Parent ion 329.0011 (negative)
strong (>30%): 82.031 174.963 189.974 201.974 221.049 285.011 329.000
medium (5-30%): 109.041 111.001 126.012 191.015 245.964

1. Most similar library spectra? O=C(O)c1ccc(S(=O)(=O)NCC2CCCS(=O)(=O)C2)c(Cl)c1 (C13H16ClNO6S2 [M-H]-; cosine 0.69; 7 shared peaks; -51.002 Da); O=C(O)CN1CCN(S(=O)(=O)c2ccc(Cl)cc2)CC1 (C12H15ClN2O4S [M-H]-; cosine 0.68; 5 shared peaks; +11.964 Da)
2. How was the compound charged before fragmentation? [M-H]-
3. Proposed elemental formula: C12H11ClN2O5S
4. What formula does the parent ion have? C12H10ClN2O5S-
5. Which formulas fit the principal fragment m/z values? 285.011 C11H10ClN2O3S-; 174.963 C6H4ClO2S-; 82.031 C4H4NO-
6. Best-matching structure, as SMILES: Cc1cc(CNS(=O)(=O)c2cc(Cl)cc(C(=O)O)c2)no1
7. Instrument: Bruker timsTOF Pro 2
8. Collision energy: 20/40/60 eV combined
9. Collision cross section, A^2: 163.9
